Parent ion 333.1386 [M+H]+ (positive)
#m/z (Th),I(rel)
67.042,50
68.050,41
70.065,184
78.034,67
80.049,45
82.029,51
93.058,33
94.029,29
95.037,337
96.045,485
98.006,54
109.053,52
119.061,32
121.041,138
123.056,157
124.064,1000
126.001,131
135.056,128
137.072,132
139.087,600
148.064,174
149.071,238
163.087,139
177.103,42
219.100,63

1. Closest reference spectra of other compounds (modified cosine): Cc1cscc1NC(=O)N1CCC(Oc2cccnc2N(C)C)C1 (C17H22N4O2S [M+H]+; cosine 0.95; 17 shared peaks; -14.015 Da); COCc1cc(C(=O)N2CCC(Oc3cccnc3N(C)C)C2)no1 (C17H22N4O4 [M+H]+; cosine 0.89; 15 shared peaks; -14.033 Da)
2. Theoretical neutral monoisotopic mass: 332.1307
3. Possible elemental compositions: C16H20N4O2S (+1.9 ppm), C23H21Cl (-5.6 ppm), C8H25ClN8S2 (-5.7 ppm), C9H20F3N6O2P (-7.3 ppm), C20H22ClFO (-9.0 ppm); 65 CHNOPSFCl formulas within 10 ppm
4. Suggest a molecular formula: C16H20N4O2S
5. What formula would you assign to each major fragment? 139.087 C7H11N2O+, 124.064 C6H8N2O+, 96.045 C5H6NO+
6. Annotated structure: CN(C)c1ncccc1OC1CCN(C(=O)Nc2ccsc2)C1
7. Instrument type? Bruker timsTOF Pro 2
8. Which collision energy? 60 eV
9. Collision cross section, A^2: 171.4
